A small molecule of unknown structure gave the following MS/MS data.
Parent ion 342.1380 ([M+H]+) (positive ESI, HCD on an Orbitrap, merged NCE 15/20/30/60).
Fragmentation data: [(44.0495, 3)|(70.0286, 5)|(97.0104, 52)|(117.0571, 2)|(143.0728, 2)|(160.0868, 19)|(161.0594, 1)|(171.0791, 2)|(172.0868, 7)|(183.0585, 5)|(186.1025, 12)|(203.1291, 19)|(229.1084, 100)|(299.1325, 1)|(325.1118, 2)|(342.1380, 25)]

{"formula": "C17H19N5OS", "groups": "urea, pyridine, thiophene, pyrazole", "smiles": "Cc1cc(-c2cccnc2)nn1CCNC(=O)NCc1cccs1"}
